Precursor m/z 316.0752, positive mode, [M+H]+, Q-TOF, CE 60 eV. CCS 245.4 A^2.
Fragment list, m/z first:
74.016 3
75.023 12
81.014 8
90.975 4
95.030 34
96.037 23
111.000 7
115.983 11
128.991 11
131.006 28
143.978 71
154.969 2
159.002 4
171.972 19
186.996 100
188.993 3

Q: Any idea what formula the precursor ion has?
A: C14H16ClFNO4+
Q: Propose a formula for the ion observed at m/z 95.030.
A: C6H4F+
Q: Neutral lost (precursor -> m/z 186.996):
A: C6H11NO2
Q: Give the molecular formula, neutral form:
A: C14H15ClFNO4
Q: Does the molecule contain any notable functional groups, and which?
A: carboxylic acid; amide; methoxy; benzene ring; piperidine; aryl fluoride; aryl chloride
Q: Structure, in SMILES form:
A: COc1cc(F)c(C(=O)N2CCCC(C(=O)O)C2)c(Cl)c1
Q: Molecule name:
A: (3S)-1-(2-chloro-6-fluoro-4-methoxybenzoyl)piperidine-3-carboxylic acid
